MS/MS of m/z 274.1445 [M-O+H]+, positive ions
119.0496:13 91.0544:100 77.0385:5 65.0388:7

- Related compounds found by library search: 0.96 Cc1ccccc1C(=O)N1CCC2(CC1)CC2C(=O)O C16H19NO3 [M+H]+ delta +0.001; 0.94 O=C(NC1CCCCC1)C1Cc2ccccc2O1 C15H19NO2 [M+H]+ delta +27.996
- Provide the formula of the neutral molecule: C16H19NO4
- What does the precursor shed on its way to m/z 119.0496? C8H13NO2
- Diagnostic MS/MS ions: 91.0544 = benzyl/tropylium; 77.0385 = phenyl
- double_bond_equivalents: 8
- Suggested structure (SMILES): COc1cccc(C2CC2C(=O)N2CCC(C(=O)O)C2)c1
- Which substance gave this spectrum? 1-[2-(3-methoxyphenyl)cyclopropanecarbonyl]pyrrolidine-3-carboxylic acid
- Instrument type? Bruker timsTOF Pro 2
- CE: 60 eV
- CCS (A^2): 163.4
